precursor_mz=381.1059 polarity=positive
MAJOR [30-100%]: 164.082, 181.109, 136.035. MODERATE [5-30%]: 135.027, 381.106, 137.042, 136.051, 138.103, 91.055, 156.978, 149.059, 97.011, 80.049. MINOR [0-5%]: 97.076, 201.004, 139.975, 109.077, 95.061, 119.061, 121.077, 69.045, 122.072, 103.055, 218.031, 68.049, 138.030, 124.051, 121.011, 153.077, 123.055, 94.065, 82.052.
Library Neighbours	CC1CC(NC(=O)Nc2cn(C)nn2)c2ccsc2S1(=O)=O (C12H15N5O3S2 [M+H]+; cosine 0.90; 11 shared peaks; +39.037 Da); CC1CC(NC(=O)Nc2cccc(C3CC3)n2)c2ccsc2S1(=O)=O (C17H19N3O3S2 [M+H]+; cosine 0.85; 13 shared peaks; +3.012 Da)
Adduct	[M+H]+
Formula	C16H20N4O3S2
Fragments	181.109 C8H13N4O+; 164.082 C8H10N3O+; 137.042 C8H9S+; 136.035 C8H8S+; 135.027 C8H7S+
Smiles	CC1CC(NC(=O)Nc2cn(C)nc2C2CC2)c2ccsc2S1(=O)=O
Instrument	Bruker timsTOF Pro 2
Collision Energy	20/40/60 eV combined
Ccs	185.5
